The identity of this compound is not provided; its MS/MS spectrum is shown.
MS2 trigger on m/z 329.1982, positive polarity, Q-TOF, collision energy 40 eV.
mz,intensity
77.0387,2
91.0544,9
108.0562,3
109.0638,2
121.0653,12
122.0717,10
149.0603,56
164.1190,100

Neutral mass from [M+H]+: 329.1982 - 1.0073 = 328.1909 Da.
Taking C18H24N4O2 from the 28 candidates at 10 ppm (+3.0 ppm error, RDBE 9).
Fragments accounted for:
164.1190 C9H14N3+, loss of C9H11NO2
149.0603 C9H9O2+, loss of C9H16N4
122.0717 C6H8N3+, loss of C12H17NO2
121.0653 C8H9O+, loss of C10H16N4O
91.0544 C7H7+, loss of C11H18N4O2
Q: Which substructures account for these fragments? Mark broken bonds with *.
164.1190 *CCc1nnc2n1CCCCC2
149.0603 *C(=O)c1ccc(C)c(OC)c1
121.0653 *c1ccc(C)c(OC)c1
91.0544 *c1ccc(C)c(*)c1
We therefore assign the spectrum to C1CCc2nnc(CCNC(=O)c3ccc(C)c(OC)c3)n2CC1, a compound of formula C18H24N4O2.
